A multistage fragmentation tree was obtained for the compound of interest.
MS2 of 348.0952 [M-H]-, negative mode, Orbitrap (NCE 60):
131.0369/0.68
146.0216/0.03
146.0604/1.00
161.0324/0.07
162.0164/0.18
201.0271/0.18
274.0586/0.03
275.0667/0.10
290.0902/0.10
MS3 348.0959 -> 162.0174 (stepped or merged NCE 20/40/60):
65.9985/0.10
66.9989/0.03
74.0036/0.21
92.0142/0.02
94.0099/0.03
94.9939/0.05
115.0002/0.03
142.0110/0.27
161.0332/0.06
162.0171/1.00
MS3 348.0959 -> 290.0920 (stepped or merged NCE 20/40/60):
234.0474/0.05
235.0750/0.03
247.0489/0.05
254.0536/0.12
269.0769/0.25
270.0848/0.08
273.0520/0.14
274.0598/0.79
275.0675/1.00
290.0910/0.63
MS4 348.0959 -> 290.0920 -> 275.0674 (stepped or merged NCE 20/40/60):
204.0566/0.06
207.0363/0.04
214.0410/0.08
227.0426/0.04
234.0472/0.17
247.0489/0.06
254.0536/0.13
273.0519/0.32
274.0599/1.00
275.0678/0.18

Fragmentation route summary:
C17H13F3N3O2- -(C2H2O2)-> C15H11F3N3- -(CH3)-> C14H8F3N3-
{"formula": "C17H14F3N3O2", "smiles": "Cn1ccc2c(OCC(=O)Nc3ccc(C(F)(F)F)nc3)cccc21", "name": "EiM08-38345"}
